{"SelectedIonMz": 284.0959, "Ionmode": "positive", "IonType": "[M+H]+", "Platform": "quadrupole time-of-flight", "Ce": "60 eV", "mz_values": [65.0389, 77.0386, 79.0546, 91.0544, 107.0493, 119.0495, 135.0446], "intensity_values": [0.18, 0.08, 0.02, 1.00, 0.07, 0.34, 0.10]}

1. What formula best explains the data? C13H17NO4S
2. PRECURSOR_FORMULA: C13H18NO4S+
3. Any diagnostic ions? 91.0544 = benzyl/tropylium; 77.0386 = phenyl
4. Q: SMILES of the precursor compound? C1(C)CN(S(=O)(=O)c2ccc3c(c2)CCO3)CCO1
